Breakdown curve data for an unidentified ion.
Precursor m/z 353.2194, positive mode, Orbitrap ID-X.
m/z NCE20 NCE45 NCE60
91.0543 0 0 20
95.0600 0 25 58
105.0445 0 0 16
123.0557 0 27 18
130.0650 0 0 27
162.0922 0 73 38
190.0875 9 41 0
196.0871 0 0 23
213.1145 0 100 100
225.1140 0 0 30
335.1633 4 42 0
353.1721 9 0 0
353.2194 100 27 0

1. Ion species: [M+Na]+
2. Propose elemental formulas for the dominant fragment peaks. 190.0875 C11H12NO2+, 162.0922 C10H12NO+, 130.0650 C9H8N+, 123.0557 C6H7N2O+, 105.0445 C6H5N2+, 95.0600 C5H7N2+, 91.0543 C7H7+
3. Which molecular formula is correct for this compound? C20H30N2O2
4. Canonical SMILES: CC(C)(C)CC(=O)NCC(=O)N1CCCC1CCc1ccccc1
